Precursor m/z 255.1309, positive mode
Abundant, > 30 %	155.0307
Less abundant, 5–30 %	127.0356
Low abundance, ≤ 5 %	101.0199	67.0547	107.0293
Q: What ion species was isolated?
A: [M+H]+
Q: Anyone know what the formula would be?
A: C13H16F2N2O
Q: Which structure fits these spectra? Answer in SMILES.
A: Cc1cc(F)c(C(=O)NCC2CC(N)C2)cc1F
Q: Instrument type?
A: Bruker timsTOF Pro 2
Q: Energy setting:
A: 40 eV
Q: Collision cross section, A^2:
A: 160.3
